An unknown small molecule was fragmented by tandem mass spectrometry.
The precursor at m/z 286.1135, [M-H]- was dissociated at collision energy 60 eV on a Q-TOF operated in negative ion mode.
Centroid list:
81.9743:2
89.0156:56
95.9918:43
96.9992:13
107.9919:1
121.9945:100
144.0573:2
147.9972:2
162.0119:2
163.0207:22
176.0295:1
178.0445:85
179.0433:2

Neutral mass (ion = [M-H]-): 286.1135 + 1.0073 = 287.1208 Da.
Candidate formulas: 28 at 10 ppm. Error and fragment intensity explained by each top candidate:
C8H16F3N5O3 +0.9 ppm, 99%
C14H17N5S +1.1 ppm, 99%
C11H18FN5OS -2.9 ppm, 99%
C11H15F2N5O2 +4.9 ppm, 100%
C13H22ClN3S -5.3 ppm, 98%
Tied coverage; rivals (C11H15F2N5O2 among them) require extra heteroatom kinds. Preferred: C14H17N5S, +1.1 ppm, RDBE 9.
Fragment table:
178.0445 C8H8N3S-, loss of C6H8N2
163.0207 C7H5N3S-, loss of C7H11N2
89.0156 C5HN2-, loss of C9H15N3S
These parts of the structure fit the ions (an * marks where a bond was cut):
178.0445 *Nc1nc(CC)nc2sccc12
Identified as c1(CNc2nc(CC)nc3sccc23)[nH]nc(C)c1C (molecular formula C14H17N5S).
